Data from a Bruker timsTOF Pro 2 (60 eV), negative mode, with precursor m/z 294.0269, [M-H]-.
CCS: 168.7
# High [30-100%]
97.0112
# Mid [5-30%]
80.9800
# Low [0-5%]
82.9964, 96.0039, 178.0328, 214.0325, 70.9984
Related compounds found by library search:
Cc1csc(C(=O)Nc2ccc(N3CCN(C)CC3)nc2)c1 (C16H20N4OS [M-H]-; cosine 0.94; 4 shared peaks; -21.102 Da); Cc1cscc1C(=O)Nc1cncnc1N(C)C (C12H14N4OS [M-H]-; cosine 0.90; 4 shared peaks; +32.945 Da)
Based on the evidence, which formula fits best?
C13H13NO3S2
The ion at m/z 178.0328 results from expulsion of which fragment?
C4H4O2S
Proposed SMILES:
Cc1cscc1C(=O)NC(CC(=O)O)c1cccs1
